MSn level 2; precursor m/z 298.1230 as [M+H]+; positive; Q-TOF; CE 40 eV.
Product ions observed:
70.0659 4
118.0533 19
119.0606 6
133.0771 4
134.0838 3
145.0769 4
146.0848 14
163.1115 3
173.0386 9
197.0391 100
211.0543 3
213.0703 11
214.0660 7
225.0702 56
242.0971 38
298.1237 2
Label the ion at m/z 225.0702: C10H13N2O2S+. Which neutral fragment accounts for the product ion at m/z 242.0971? C3H4O. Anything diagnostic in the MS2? 70.0659 = pyrrolinium (proline/pyrrolidine immonium). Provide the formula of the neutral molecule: C13H19N3O3S. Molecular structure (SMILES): CCC(=O)N1CCC(Nc2ccc(S(C)(=O)=O)cn2)C1. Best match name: 1-{3-[(5-methanesulfonylpyridin-2-yl)amino]pyrrolidin-1-yl}propan-1-one.
